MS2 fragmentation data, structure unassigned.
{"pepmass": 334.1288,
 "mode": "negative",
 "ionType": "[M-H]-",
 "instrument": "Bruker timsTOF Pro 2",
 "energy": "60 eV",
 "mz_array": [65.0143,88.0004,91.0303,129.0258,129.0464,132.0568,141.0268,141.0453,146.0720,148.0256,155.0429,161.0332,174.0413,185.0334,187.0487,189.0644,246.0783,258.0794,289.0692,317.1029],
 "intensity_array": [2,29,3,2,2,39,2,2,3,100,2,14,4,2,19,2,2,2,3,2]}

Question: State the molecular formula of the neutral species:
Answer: C16H16F3N5
Question: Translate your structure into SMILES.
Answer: c1(C2CCCN(c3nccc(C)c3C#N)C2)ncc(C(F)(F)F)[nH]1
